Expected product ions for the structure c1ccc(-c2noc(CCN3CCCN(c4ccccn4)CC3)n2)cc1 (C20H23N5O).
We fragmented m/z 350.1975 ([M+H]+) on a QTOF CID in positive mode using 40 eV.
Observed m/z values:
m/z,INTENSITY,label
107.061,4,C6H7N2+
121.077,11,C7H9N2+
131.061,2,C8H7N2+
135.093,11,C8H11N2+
145.077,6,C9H9N2+
147.093,100,C9H11N2+
190.135,11,C11H16N3+
